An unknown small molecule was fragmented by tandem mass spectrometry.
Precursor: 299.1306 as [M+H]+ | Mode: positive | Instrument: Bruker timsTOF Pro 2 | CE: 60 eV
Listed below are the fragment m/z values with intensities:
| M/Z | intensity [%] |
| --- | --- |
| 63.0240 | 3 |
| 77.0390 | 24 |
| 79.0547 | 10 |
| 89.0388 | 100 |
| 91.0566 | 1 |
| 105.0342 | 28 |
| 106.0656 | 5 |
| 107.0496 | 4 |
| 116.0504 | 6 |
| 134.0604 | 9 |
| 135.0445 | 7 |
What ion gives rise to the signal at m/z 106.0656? C7H8N+. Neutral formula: C16H15FN4O. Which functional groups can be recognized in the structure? amide; primary amine; benzene ring; imidazole; aryl fluoride. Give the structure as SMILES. Cn1c(NC(=O)c2ccc(CN)cc2)nc2cc(F)ccc21.
